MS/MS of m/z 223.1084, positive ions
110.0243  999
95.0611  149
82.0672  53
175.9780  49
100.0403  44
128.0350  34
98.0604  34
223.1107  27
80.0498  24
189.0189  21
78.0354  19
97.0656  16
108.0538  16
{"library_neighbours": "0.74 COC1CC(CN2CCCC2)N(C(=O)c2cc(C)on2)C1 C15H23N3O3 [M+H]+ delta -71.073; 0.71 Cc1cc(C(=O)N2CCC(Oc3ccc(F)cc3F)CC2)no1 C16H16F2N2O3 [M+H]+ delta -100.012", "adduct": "[M+H-CH3OH]+", "candidate_formulas": "C12H18N2O4 (+2.7 ppm), C10H20F2N2OS (+3.5 ppm), C10H23FN2S2 (-5.2 ppm), C12H19ClN4 (-9.8 ppm); 15 CHNOPSFCl formulas within 10 ppm", "formula": "C12H18N2O4", "fragments": "110.0243 C5H4NO2+; 95.0611 C5H7N2+; 82.0672 C5H8N+", "groups": "amide; methoxy; pyrrolidine", "smiles": "COCC1CC(OC)CN1C(=O)c1cc(C)on1", "instrument": "Bruker timsTOF Pro 2", "collision_energy": "40 eV", "ccs": "141.3"}
